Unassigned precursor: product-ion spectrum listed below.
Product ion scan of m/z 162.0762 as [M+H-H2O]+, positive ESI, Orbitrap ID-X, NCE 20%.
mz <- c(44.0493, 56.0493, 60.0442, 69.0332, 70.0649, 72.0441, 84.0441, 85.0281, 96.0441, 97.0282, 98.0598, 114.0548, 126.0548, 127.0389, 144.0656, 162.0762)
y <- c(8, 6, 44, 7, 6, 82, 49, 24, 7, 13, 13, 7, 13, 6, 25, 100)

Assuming [M+H-H2O]+, subtracting the adduct gives 162.0762 + 17.0033 = 179.0795 Da for the neutral.
2 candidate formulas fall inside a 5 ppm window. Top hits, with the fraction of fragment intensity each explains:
C6H13NO5 +0.6 ppm, 87%
best_formula=C6H13NO5 ppm_error=+0.6 rdbe=1
Can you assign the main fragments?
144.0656 C6H10NO3+, loss of water (H2O)
126.0548 C6H8NO2+, loss of two waters (H4O2)
98.0598 C5H8NO+, loss of CH4O3
97.0282 C5H5O2+, loss of CH7NO2
85.0281 C4H5O2+, loss of C2H7NO2
84.0441 C4H6NO+, loss of C2H6O3
72.0441 C3H6NO+, loss of C3H6O3
60.0442 C2H6NO+, loss of C4H6O3
44.0493 C2H6N+, loss of C4H6O4
Cleaved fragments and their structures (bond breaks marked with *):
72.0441 *C(*)C(N)C=O
60.0442 *C(N)C=O
Natural-product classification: Carbohydrates > Aminosugars and aminoglycosides > Aminosugars
Identified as NC(C=O)C(O)C(O)C(O)CO (molecular formula C6H13NO5).
Configuration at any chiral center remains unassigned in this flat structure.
